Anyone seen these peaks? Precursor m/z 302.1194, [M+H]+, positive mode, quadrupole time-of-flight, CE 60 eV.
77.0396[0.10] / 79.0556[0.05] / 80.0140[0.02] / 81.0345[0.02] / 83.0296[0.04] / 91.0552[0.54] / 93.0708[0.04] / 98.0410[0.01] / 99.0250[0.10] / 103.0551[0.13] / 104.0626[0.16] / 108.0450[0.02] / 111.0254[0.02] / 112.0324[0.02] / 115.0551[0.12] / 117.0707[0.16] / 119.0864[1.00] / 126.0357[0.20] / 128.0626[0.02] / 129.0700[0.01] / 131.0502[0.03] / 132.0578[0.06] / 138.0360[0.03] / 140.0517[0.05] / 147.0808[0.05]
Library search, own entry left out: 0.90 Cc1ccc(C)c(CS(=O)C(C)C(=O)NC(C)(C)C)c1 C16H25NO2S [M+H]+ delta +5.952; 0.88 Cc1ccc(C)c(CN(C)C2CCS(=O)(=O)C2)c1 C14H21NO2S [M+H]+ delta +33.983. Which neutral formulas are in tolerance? C17H16FNO3 (+2.3 ppm), C9H21ClFN5OS (-6.0 ppm), C14H20FNO3S (-8.9 ppm), C15H16ClN5 (+9.0 ppm); 39 CHNOPSFCl formulas within 10 ppm. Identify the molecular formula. C17H16FNO3. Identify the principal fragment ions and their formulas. 147.0808 C10H11O+, 140.0517 C7H7FNO+, 126.0357 C6H5FNO+, 104.0626 C8H8+, 83.0296 C5H4F+. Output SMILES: c1(C)cc2c(cc1C)OCC2C(=O)Nc1ccc(O)cc1F. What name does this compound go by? N-(2-fluoro-4-hydroxyphenyl)-5,6-dimethyl-2,3-dihydro-1-benzofuran-3-carboxamide.
